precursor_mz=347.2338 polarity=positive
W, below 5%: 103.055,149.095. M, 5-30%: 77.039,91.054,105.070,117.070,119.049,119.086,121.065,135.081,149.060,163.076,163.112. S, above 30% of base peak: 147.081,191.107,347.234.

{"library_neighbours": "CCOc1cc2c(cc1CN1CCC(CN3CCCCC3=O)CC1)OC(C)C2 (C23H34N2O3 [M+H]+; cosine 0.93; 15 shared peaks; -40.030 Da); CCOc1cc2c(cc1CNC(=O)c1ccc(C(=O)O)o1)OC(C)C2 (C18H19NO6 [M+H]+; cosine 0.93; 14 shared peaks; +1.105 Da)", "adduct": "[M+H]+", "neutral_mass": "346.2256", "formula": "C20H30N2O3", "fragments": "191.107 C12H15O2+, 163.112 C11H15O+, 163.076 C10H11O2+, 147.081 C10H11O+, 91.054 C7H7+", "diagnostic_ions": "91.054 = benzyl/tropylium, 77.039 = phenyl", "groups": "amide, tertiary amine, benzene ring, piperidine", "smiles": "CCOc1cc2c(cc1CN1CCC(C(=O)N(C)C)CC1)OC(C)C2", "name": "1-[(5-ethoxy-2-methyl-2,3-dihydro-1-benzofuran-6-yl)methyl]-N,N-dimethylpiperidine-4-carboxamide", "instrument": "Bruker timsTOF Pro 2", "collision_energy": "stepped 20/40/60 eV", "ccs": "186.4"}
